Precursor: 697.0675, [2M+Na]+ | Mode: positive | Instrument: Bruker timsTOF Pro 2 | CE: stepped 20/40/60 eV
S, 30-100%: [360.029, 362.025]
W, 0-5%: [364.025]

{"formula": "C12H16ClNO6S", "precursor_ion": "C24H32Cl2N2NaO12S2+"}
